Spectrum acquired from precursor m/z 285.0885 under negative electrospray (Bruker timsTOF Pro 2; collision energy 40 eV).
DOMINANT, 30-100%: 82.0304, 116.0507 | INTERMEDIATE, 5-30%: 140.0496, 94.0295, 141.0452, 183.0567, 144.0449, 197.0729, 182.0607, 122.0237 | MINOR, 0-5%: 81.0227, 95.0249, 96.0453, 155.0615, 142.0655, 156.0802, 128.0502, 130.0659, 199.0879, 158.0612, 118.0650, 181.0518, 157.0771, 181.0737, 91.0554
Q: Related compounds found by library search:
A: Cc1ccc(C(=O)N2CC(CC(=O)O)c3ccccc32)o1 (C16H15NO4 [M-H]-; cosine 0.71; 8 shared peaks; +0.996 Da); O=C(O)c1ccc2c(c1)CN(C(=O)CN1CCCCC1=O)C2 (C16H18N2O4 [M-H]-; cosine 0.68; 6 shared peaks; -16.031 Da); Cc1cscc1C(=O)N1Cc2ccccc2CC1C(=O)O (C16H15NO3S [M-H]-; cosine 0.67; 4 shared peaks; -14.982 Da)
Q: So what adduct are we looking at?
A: [M-H]-
Q: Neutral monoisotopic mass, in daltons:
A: 286.0954
Q: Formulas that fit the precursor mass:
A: C15H14N2O4 (+1.5 ppm), C10H17F3N2O2S (-1.8 ppm), C11H18F3O3P (+4.2 ppm); 40 CHNOPSFCl formulas within 10 ppm
Q: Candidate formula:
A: C15H14N2O4
Q: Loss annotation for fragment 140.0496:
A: C5H7NO4
Q: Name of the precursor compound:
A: 2-[2-(5-methyl-1,2-oxazol-3-yl)acetyl]-2,3-dihydro-1H-isoindole-5-carboxylic acid
Q: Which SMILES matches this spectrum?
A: Cc1cc(CC(=O)N2Cc3ccc(C(=O)O)cc3C2)no1
